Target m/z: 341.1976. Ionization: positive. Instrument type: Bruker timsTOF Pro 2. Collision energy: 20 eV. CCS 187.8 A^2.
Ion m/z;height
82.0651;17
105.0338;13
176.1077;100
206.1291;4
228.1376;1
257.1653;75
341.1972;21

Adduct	[M+H]+
Formula	C19H24N4O2
Smiles	Cc1nnc(CN2C3CCC2CC(N(C)C(=O)c2ccccc2)C3)o1
